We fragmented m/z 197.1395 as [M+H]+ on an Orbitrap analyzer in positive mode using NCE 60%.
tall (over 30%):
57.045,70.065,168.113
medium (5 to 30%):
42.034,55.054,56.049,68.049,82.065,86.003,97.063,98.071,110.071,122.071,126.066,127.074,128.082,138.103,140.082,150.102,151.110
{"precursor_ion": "C9H17N4O+", "formula": "C9H16N4O", "rdbe": "4", "smiles": "Cn1c(CO)nnc1C1CCCNC1"}
